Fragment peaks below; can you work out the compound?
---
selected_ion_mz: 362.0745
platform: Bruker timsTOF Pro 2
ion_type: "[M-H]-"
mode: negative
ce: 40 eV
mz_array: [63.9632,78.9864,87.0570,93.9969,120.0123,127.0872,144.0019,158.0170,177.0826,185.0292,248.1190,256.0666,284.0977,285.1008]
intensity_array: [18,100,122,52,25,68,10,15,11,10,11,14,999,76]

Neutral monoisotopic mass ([M-H]-): 362.0745 + 1.0073 = 363.0818 Da
Of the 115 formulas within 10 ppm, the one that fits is C14H19ClFN3O3S (-0.5 ppm, RDBE 6).
Proposed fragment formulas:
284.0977 C13H16ClFN3O-, loss of CH2O2S
127.0872 C6H11N2O-, loss of C8H7ClFNO2S
93.9969 CH4NO2S-, loss of C13H14ClFN2O
87.0570 C3H7N2O-, loss of C11H11ClFNO2S
78.9864 CH3O2S-, loss of C13H15ClFN3O
Substructures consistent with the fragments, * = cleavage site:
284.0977 *NC(C)C(=O)NC1CCN(c2ccc(F)c(Cl)c2)C1
93.9969 *NS(C)(=O)=O
87.0570 *NC(=O)C(C)N*
78.9864 *S(C)(=O)=O
This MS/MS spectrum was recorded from c1cc(N2CCC(NC(=O)C(C)NS(C)(=O)=O)C2)cc(Cl)c1F, which has the formula C14H19ClFN3O3S.
